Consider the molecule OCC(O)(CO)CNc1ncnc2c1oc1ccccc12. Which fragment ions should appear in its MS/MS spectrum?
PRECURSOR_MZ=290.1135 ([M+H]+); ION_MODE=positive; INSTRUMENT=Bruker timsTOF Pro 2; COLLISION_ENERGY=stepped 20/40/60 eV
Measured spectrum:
290.1152 999
224.0827 230
186.0672 188
198.0672 185
212.0826 126
242.0934 90
185.0710 64
171.0563 60
169.0409 54
132.0456 50
159.0563 36
197.0724 31
254.0930 29
144.0456 29
272.1041 28
187.0633 25
116.0505 24
158.0560 20
Collision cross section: 166.4
